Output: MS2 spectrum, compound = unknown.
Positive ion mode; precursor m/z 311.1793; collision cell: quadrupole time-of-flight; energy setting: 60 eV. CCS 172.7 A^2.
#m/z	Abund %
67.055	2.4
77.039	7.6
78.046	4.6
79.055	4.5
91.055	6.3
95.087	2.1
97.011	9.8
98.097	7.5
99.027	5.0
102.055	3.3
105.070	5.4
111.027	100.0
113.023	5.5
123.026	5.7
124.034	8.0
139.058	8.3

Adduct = [M+H]+
Formula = C16H26N2O2S
Smiles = CCC(NC(=O)N1CCCC(OC)CC1)c1csc(C)c1
